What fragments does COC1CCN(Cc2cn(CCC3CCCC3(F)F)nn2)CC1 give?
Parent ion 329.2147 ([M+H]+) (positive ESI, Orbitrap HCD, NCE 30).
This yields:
<peaks>
(128.107, 999)
(167.118, 207)
(168.125, 192)
(186.108, 211)
(243.167, 138)
(269.182, 385)
(301.208, 556)
(329.215, 822)
</peaks>
